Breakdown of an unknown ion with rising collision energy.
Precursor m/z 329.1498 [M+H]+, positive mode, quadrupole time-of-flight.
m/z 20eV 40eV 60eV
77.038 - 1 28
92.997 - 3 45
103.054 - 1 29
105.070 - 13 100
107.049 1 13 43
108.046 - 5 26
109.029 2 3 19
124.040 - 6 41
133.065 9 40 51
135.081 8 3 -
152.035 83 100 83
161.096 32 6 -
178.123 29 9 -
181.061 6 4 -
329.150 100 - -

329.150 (C18H21N2O4+) dominates at low energy and 105.070 (C8H9+) at high energy.
{"formula": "C18H20N2O4", "smiles": "c1(C2CC2NC(=O)c2c[nH]c(=O)cc2OC)ccc(OCC)cc1"}
